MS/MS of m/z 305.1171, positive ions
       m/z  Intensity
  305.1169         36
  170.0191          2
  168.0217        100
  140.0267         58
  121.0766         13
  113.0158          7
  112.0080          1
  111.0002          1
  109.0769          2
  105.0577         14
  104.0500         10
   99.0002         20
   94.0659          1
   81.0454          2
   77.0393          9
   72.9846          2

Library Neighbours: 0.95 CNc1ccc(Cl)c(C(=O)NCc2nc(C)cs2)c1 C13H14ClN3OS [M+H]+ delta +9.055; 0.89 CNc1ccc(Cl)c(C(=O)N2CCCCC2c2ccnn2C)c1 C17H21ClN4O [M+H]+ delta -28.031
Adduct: [M+H]+
Formula: C15H17ClN4O
Fragments: 168.0217 C8H7ClNO+; 140.0267 C7H7ClN+; 105.0577 C7H7N+
Smiles: CNc1ccc(Cl)c(C(=O)N2CCCC2c2ccn[nH]2)c1
Instrument: Bruker timsTOF Pro 2
Collision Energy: 20/40/60 eV combined
Ccs: 167.3
